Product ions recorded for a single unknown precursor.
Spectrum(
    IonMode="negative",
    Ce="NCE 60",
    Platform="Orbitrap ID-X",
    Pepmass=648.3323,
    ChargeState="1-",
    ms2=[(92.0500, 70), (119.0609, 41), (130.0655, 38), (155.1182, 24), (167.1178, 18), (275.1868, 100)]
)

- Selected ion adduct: [M+Cl]-
- Which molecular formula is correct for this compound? C36H47N5O4
- Class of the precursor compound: Amino acids, peptides, and analogues
- SMILES: CC(C)(C)NC(=O)C1CN(Cc2cccnc2)CCN1CC(O)CC(Cc1ccccc1)C(=O)NC1c2ccccc2CC1O
- Name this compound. indinavir
